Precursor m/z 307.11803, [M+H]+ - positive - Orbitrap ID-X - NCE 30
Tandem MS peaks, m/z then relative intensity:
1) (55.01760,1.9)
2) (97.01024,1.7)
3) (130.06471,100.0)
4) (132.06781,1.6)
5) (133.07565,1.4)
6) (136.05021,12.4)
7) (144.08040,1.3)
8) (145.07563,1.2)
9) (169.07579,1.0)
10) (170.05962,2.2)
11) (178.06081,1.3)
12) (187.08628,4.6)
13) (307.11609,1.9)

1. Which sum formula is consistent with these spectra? C17H14N4O2
2. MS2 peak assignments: 136.05021 C6H6N3O+, 130.06471 C9H8N+
3. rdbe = 13
4. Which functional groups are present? benzene ring, pyridine, indole
5. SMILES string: O=c1ccc(-c2noc(CCc3c[nH]c4ccccc34)n2)c[nH]1
6. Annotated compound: 5-{5-[2-(1H-INDOL-3-YL)ETHYL]-1,2,4-OXADIAZOL-3-YL}-1,2-DIHYDROPYRIDIN-2-ONE
